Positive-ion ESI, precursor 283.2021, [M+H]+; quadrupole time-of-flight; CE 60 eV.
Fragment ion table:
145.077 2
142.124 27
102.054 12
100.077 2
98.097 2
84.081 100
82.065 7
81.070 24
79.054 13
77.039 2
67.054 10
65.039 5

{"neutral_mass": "282.1943", "precursor_ion": "C15H27N2O3+", "fragments": "142.124 C8H16NO+; 84.081 C5H10N+; 81.070 C6H9+", "diagnostic_ions": "100.077 = methylene-morpholinium; 84.081 = tetrahydropyridinium (piperidine type)", "formula": "C15H26N2O3", "rdbe": "4", "groups": "amide, secondary amine, piperidine, morpholine", "smiles": "C1CCCC2OCCN(C(=O)COC3CCNCC3)C12"}
